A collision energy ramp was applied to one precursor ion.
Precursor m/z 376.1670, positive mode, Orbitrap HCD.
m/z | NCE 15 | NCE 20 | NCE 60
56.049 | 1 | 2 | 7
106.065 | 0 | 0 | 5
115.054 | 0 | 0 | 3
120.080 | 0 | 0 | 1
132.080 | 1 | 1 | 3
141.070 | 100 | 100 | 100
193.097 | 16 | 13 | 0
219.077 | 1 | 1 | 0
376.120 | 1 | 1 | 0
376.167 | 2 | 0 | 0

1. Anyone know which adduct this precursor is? [M+H]+
2. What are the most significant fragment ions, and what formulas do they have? 193.097 C10H13N2O2+; 141.070 C11H9+
3. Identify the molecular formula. C22H21N3O3
4. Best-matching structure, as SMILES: O=C(NCc1cccc2ccccc12)NCC1CN(c2ccccc2)C(=O)O1
